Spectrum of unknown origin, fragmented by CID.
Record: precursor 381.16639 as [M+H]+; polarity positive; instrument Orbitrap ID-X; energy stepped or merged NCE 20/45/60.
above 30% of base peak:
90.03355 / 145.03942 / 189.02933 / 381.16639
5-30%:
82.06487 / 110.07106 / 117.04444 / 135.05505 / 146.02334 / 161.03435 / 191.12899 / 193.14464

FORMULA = C19H20N6O3
GROUPS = amide, benzene ring, piperidine
SMILES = O=C(c1cccc(-c2noc(=O)[nH]2)c1)N1CCC(c2nnc3n2CCC3)CC1
